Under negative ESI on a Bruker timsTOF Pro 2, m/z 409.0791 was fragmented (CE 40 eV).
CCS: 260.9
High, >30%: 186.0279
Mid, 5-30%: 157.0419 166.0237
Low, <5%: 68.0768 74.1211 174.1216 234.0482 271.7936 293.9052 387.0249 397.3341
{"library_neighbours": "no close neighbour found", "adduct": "[M+Cl]-", "candidate_formulas": "C17H13F3N6O (-1.6 ppm), C12H22ClF2N4O3P (+2.9 ppm), C10H19F5N2O7 (-4.1 ppm); 140 CHNOPSFCl formulas within 10 ppm", "formula": "C17H13F3N6O", "smiles": "N#Cc1cccc(CNC(=O)NCc2nnc3ccc(C(F)(F)F)cn23)c1"}
